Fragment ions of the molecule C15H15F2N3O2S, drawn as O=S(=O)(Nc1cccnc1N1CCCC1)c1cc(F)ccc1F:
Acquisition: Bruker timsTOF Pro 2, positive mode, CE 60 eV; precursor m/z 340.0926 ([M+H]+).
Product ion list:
big peaks [over 30%] | 120.0559 [C6H6N3+]
mid-size peaks [5 to 30%] | 121.0765 [C7H9N2+] 108.0688 [C6H8N2+] 134.0716 [C7H8N3+] 119.0607 [C7H7N2+] 94.0527 [C5H6N2+]
small peaks [up to 5%] | 93.0453 145.0767 70.0660 [C4H8N+]
CCS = 169.5
